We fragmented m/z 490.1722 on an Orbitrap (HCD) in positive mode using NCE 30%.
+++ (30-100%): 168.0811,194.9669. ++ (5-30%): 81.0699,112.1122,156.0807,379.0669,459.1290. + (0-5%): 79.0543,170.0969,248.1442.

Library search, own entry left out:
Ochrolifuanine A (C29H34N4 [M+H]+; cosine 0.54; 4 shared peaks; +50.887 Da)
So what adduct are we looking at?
[M+H]+
Best-fit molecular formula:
C28H28ClN3OS
Identify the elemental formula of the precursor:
C28H29ClN3OS+
Fragment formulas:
459.1290 C27H24ClN2OS+; 379.0669 C21H16ClN2OS+; 194.9669 C9H4ClOS+; 168.0811 C12H10N+; 156.0807 C11H10N+; 112.1122 C7H14N+; 81.0699 C6H9+
NEUTRAL_LOSSES:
CH5N (methylamine) to 459.1290
To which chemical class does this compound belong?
Organoheterocyclic compounds > Pyridines and derivatives > Phenylpyridines
Structure, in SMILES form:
CNC1CCC(N(Cc2cccc(-c3ccncc3)c2)C(=O)c2sc3ccccc3c2Cl)CC1
